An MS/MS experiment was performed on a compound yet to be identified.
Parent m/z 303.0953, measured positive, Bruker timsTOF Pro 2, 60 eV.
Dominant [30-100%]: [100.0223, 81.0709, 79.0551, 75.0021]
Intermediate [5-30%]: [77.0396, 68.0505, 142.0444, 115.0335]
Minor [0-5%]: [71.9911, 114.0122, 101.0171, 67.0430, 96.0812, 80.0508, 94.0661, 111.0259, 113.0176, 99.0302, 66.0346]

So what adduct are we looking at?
[M+H]+
Elemental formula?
C11H18N4O2S2
Substructure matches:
aniline nitrogen, sulfonamide
Name:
rac-[(1R,3S)-3-[(3-cyclopropyl-1,2,4-thiadiazol-5-yl)amino]cyclopentyl]methanesulfonamide
Inferred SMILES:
NS(=O)(=O)CC1CCC(Nc2nc(C3CC3)ns2)C1
